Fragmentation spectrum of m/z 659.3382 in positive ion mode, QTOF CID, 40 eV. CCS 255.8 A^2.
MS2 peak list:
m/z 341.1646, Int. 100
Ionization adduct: [2M+Na]+. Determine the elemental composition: C18H23FN2O2.
